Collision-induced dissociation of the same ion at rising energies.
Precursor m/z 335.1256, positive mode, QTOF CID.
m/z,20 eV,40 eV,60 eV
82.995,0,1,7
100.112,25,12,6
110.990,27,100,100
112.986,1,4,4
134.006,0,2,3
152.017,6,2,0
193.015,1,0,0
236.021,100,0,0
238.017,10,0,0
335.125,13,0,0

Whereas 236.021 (C11H10NOS2+) is the most intense fragment under gentle conditions, 110.990 (C5H3OS+) prevails under harsh ones.
Adduct: [M+H]+
Formula: C17H22N2OS2
Smiles: CC1CCN(C(CNC(=O)c2cccs2)c2cccs2)CC1
